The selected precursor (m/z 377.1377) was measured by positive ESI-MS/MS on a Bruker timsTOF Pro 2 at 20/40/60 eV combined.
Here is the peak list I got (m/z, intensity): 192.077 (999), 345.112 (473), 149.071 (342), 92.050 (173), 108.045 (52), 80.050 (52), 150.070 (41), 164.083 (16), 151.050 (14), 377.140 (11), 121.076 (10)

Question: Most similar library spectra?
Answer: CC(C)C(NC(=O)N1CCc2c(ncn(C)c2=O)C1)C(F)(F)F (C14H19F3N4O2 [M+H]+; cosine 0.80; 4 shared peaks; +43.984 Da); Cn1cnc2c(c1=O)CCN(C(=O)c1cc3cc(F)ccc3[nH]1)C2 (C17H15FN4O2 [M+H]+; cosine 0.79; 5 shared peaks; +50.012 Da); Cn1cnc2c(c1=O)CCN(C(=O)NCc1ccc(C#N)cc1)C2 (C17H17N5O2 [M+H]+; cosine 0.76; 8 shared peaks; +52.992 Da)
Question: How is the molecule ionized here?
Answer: [M+H]+
Question: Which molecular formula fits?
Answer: C18H21ClN4O3
Question: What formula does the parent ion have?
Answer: C18H22ClN4O3+
Question: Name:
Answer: N-[2-(4-chlorophenyl)-2-methoxyethyl]-3-methyl-4-oxo-3H,4H,5H,6H,7H,8H-pyrido[3,4-d]pyrimidine-7-carboxamide
Question: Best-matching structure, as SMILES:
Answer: COC(CNC(=O)N1CCc2c(ncn(C)c2=O)C1)c1ccc(Cl)cc1
